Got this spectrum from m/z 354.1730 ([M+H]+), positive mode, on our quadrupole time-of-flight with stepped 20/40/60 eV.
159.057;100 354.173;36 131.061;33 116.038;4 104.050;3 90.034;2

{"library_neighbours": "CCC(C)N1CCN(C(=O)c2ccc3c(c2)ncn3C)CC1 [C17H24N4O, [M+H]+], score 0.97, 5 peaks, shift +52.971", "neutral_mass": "353.1652", "candidate_formulas": "C18H27NO4S (-1.0 ppm), C13H28ClN5O2S (+1.4 ppm), C19H20FN5O (+1.5 ppm), C15H29Cl2N3O2 (+5.8 ppm), C15H26ClF2N3O2 (-6.9 ppm); 45 CHNOPSFCl formulas within 10 ppm", "formula": "C19H20FN5O", "smiles": "n1cn(C)c2ccc(C(=O)N3CCCN(c4ncccc4F)CC3)cc12", "name": "5-[4-(3-fluoropyridin-2-yl)-1,4-diazepane-1-carbonyl]-1-methyl-1H-1,3-benzodiazole"}
